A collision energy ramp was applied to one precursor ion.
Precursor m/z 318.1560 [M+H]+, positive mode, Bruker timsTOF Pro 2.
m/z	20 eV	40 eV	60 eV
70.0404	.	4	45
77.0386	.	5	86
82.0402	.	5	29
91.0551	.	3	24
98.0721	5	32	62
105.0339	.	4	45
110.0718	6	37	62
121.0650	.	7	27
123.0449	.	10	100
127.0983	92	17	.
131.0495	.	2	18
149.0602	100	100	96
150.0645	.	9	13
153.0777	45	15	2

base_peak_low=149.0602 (C9H9O2+); base_peak_high=123.0449 (C7H7O2+)
1. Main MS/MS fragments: 153.0777 C6H9N4O+; 149.0602 C9H9O2+; 131.0495 C9H7O+; 127.0983 C5H11N4+; 123.0449 C7H7O2+; 121.0650 C8H9O+; 110.0718 C5H8N3+; 105.0339 C7H5O+
2. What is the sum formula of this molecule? C15H19N5O3
3. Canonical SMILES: CCn1cnnc1CNC(=O)NCc1ccc2c(c1)OCCO2
